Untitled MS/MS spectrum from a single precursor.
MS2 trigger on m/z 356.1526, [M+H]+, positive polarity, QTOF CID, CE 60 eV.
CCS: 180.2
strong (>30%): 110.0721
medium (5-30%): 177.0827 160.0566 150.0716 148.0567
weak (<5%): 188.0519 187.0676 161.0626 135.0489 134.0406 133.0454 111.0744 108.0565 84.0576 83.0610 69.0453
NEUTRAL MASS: 355.1445
PRECURSOR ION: C18H19FN5O2+
FRAGMENTS: 177.0827 C10H10FN2+; 160.0566 C10H7FN+; 150.0716 C9H9FN+
FORMULA: C18H18FN5O2
RDBE: 12
GROUPS: amide, benzene ring, indole, pyrazole, aryl fluoride
SMILES: CC(=O)NC(Cc1c[nH]c2cc(F)ccc12)C(=O)N1CCn2nccc21
